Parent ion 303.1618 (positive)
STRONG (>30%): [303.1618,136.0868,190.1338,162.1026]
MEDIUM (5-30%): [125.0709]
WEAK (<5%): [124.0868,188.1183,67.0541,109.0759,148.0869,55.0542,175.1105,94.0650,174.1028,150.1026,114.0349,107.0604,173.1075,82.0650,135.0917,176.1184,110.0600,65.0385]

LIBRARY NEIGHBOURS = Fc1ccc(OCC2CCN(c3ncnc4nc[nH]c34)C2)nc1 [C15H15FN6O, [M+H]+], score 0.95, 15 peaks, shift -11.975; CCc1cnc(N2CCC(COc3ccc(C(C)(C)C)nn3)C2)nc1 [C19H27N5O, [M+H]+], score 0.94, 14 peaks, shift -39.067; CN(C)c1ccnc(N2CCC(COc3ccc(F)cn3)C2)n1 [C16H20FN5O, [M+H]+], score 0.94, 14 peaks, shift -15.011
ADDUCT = [M+H]+
FORMULA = C16H19FN4O
FRAGMENTS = 190.1338 C11H16N3+, 188.1183 C11H14N3+, 162.1026 C9H12N3+, 148.0869 C8H10N3+, 136.0868 C7H10N3+, 124.0868 C6H10N3+, 109.0759 C6H9N2+, 67.0541 C5H7+
SMILES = O(CC1CCN(c2nc(C)cc(C)n2)C1)c1ccc(F)cn1
NAME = 2-(3-{[(5-fluoropyridin-2-yl)oxy]methyl}pyrrolidin-1-yl)-4,6-dimethylpyrimidine
INSTRUMENT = Orbitrap ID-X
COLLISION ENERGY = stepped or merged NCE 20/45/60
